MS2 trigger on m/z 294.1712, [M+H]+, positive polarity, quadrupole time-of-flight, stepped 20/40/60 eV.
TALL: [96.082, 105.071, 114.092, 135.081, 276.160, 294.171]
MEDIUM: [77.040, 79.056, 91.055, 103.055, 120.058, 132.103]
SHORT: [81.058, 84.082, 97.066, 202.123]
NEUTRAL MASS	293.1627
DIAGNOSTIC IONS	91.055 = benzyl/tropylium; 77.040 = phenyl
FORMULA	C16H23NO4
RDBE	6
GROUPS	amide, alcohol, methoxy, benzene ring, pyrrolidine
SMILES	C1(CO)(CO)CCCN1C(=O)C(C)c1cccc(OC)c1
